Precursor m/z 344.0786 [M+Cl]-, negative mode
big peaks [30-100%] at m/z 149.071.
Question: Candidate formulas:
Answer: C10H20N3O6P (+0.7 ppm), C15H14F3N3O (+1.0 ppm), C17H18ClF2N (-1.2 ppm), C9H19N5O5S (-4.8 ppm); 21 CHNOPSFCl formulas within 5 ppm
Question: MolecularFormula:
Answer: C15H14F3N3O
Question: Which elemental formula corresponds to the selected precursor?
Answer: C15H14ClF3N3O-
Question: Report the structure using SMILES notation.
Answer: O=C(CNc1ccc(C(F)(F)F)cn1)NCc1ccccc1
Question: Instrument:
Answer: Orbitrap ID-X
Question: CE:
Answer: NCE 60%
